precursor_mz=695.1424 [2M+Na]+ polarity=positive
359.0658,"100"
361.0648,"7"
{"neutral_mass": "336.0755", "formula": "C13H15F3N2O3S", "instrument": "Bruker timsTOF Pro 2", "collision_energy": "stepped 20/40/60 eV", "ccs": "240.3"}
